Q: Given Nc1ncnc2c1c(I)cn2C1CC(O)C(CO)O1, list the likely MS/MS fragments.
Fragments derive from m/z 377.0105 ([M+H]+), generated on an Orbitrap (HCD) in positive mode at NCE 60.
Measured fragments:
134.0583,100 = C6H6N4+
260.9630,77 = C6H6IN4+
107.0474,34
91.0538,7
149.0455,3
